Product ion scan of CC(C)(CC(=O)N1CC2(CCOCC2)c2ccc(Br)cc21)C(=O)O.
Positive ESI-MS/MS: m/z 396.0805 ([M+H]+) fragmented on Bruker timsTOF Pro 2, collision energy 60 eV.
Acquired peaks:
(130.066 0.22); (143.073 0.47); (159.069 0.28) <C10H9NO+>; (170.061 0.30) <C11H8NO+>; (184.077 0.65) <C12H10NO+>; (187.064 0.45) <C11H9NO2+>; (209.956 1.00) <C8H5BrNO+>; (221.992 0.29) <C10H9BrN+>
CCS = 186.1
